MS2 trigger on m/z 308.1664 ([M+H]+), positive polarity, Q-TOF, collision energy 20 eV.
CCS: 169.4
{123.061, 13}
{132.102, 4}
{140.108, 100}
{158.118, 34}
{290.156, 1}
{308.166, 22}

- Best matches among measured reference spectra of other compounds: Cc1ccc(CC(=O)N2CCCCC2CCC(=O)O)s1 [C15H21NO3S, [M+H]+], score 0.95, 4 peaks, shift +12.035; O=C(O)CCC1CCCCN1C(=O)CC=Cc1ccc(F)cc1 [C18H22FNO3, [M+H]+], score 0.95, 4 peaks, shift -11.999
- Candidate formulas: C17H22FNO3 (+2.4 ppm), C15H19F2N5 (-5.6 ppm), C11H23FN5O2P (+5.8 ppm); 21 CHNOPSFCl formulas within 10 ppm
- Give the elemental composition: C17H22FNO3
- Which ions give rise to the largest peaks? 158.118 C8H16NO2+, 140.108 C8H14NO+, 123.061 C8H8F+
- Structure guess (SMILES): CC(C(=O)N1CCCCC1CCC(=O)O)c1cccc(F)c1
